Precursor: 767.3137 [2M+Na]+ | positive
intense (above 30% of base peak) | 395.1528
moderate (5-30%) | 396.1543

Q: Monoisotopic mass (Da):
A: 372.1620
Q: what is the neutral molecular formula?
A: C19H24N4O2S
Q: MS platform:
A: Bruker timsTOF Pro 2
Q: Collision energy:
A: 40 eV
Q: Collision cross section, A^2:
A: 269.5
